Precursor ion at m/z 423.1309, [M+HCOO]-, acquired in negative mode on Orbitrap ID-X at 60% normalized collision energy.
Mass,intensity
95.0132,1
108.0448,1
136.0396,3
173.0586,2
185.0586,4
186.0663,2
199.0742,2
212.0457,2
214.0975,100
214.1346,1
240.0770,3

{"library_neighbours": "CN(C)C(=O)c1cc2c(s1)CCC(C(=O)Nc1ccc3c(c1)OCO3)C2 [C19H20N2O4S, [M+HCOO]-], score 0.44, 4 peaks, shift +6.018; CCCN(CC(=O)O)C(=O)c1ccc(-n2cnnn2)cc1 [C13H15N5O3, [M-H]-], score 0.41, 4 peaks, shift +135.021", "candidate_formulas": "C20H18N4O4 (-0.3 ppm), C11H28FN4O3PS2 (+0.7 ppm), C19H21F2N2O2P (+4.8 ppm); 62 CHNOPSFCl formulas within 5 ppm", "formula": "C20H18N4O4", "groups": "urea, benzene ring, pyrimidine", "smiles": "c12ccc(NC(=O)Nc3ccc4c(c3)OCO4)cc1c(=O)n1c(n2)CCCC1", "name": "3-(2H-1,3-BENZODIOXOL-5-YL)-1-{11-OXO-6H,7H,8H,9H,11H-PYRIDO[2,1-B]QUINAZOLIN-2-YL}UREA"}
